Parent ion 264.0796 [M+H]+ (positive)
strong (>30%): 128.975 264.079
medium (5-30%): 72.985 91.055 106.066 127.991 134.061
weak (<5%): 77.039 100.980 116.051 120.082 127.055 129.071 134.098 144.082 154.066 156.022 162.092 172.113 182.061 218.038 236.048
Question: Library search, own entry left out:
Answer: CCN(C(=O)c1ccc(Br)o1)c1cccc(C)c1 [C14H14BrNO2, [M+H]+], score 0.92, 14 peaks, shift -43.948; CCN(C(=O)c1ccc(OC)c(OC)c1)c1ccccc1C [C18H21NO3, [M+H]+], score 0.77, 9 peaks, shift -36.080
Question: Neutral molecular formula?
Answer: C14H14ClNO2
Question: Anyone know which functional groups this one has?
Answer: amide; benzene ring; furan; aryl chloride
Question: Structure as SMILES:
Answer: CCN(C(=O)c1ccc(Cl)o1)c1ccccc1C
Question: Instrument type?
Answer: Bruker timsTOF Pro 2
Question: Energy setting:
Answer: 20/40/60 eV combined
Question: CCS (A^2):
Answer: 154.8
